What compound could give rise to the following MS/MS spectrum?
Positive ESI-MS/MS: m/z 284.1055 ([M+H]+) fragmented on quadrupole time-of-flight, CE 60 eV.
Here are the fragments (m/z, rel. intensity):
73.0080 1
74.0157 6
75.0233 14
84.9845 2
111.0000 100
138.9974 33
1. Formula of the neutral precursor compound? C14H18ClNO3
2. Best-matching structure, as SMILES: COC(=O)C(CC(C)C)NC(=O)c1ccccc1Cl
3. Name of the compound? methyl 2-[(2-chlorophenyl)formamido]-4-methylpentanoate
